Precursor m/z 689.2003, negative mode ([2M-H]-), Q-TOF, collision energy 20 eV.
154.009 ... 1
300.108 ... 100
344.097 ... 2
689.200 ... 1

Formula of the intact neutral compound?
C18H19NO4S
Structural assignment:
Cc1cccc2c1CCCN2S(=O)(=O)c1ccc(CC(=O)O)cc1
